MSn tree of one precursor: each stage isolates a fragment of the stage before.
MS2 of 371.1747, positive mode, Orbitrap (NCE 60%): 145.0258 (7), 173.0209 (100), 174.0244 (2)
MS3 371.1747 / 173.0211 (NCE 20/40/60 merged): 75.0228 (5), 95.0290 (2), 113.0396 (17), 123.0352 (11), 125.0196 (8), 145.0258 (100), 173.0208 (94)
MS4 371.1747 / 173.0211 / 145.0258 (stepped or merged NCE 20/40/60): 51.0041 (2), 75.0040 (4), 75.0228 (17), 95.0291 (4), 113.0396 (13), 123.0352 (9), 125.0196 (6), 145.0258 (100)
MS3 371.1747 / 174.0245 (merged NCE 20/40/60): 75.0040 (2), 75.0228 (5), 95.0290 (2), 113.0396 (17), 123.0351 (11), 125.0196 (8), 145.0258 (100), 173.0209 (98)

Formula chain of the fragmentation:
C17H23BF3N2O3+, minus C9H19BN2O2 gives C8H4F3O+, minus CO gives C7H4F3+
Which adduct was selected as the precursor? [M+H-H2O]+. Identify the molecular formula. C17H24BF3N2O4. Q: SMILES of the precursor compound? CC(C)CC(NC(=O)C(C)(C)NC(=O)c1ccccc1C(F)(F)F)B(O)O.
